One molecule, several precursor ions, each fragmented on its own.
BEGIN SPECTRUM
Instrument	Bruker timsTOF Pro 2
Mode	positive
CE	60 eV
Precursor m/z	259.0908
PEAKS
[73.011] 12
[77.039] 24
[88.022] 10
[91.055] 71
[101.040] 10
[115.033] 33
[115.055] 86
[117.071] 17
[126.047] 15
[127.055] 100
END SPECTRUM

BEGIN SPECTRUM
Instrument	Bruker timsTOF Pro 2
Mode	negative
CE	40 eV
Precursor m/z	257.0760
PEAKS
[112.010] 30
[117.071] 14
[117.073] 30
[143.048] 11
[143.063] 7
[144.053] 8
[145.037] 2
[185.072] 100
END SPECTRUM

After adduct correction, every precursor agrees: 258.0835 from 259.0908 as [M+H]+; 258.0833 from 257.0760 as [M-H]-.
{"formula": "C14H14N2OS", "fragments": "from the [M-H]- precursor, 143.063 C6H11N2S-, 143.048 C10H7O-, 117.071 C9H9-, 112.010 C4H4N2S-", "smiles": "Cc1csc(NC(=O)C2CC2c2ccccc2)n1"}
